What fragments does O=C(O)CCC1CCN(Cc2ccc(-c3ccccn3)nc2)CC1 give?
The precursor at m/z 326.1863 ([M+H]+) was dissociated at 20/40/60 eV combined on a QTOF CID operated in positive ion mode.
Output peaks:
strong (>30%): 171.092 [C11H11N2+]
medium (5-30%): 142.065 [C10H8N+] 143.073 [C10H9N+] 144.082 [C10H10N+] 157.076 [C10H9N2+] 169.076 [C11H9N2+] 170.084 [C11H10N2+] 326.186 [C19H24N3O2+]
